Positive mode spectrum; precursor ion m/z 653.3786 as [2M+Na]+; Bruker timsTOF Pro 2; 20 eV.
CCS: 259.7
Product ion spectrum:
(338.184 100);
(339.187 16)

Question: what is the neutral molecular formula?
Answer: C18H25N3O2
Question: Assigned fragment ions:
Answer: 338.184 C18H25N3NaO2+
